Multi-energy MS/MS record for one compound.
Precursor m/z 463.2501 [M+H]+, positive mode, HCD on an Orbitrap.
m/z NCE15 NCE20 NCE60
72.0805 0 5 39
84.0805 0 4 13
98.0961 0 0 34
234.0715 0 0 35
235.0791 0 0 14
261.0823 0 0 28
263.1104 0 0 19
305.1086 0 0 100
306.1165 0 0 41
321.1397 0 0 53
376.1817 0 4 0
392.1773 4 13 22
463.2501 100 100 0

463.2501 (C27H32FN4O2+) rules the low-energy spectrum, and 305.1086 (C19H14FN2O+) rules the high-energy one.
Product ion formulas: 392.1773 C23H23FN3O2+, 321.1397 C20H18FN2O+, 306.1165 C19H15FN2O+, 305.1086 C19H14FN2O+, 263.1104 C18H14FN+, 261.0823 C17H10FN2+, 235.0791 C16H10FN+, 234.0715 C16H9FN+
Molecular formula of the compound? C27H31FN4O2
Annotation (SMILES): O=C(NCCN1CCCC1)c1cc(-c2ccc(CN3CCOCC3)cc2)nc2ccc(F)cc12
